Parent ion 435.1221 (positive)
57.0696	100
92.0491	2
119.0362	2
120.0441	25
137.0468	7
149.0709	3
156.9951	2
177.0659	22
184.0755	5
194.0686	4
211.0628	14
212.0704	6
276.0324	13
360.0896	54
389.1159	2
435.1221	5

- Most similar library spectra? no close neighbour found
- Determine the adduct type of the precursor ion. [M+H]+
- Which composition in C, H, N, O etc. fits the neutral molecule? C20H22N2O7S
- Any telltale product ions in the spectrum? 57.0696 = butyl cation
- Compute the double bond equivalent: 11
- Which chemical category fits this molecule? Benzene and substituted derivatives / Benzoic acids and derivatives
- Present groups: carboxylic acid, ester, amide, aniline nitrogen, sulfonamide, benzene ring
- Best-matching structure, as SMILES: CC(C)(C)C(=O)Oc1ccc(S(=O)(=O)Nc2ccccc2C(=O)NCC(=O)O)cc1
- Can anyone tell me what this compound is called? Sivelestat
- MS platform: Orbitrap ID-X
- CE: merged NCE 15/20/60
